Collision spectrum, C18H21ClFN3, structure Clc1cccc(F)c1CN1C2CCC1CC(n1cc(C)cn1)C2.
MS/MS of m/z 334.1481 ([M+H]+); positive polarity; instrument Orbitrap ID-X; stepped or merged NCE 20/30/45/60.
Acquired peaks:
5 to 30%: [110.0960 [C7H12N+]]
over 30%: [143.0054 [C7H5ClF+] 252.0953 [C14H16ClFN+] 334.1484 [C18H22ClFN3+]]
